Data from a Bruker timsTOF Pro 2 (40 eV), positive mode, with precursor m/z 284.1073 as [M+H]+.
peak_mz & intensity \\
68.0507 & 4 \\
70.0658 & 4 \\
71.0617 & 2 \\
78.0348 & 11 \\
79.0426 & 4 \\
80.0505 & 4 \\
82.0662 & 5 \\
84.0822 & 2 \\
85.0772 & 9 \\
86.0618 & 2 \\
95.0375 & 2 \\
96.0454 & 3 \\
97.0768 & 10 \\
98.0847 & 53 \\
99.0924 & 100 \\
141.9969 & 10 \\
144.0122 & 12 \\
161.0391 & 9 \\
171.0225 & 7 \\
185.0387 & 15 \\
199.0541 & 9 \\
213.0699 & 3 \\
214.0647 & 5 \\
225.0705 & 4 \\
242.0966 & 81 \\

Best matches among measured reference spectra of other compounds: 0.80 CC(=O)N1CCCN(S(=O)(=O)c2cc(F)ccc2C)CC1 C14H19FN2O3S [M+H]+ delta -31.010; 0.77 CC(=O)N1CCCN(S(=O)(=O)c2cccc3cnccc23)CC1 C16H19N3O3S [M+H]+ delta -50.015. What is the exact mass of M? 283.0991. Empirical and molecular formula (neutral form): C12H17N3O3S. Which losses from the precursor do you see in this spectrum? C2H2O (ketene) to 242.0966. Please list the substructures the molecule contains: amide, sulfonamide, pyridine. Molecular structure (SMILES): CC(=O)N1CCCN(S(=O)(=O)c2cccnc2)CC1.
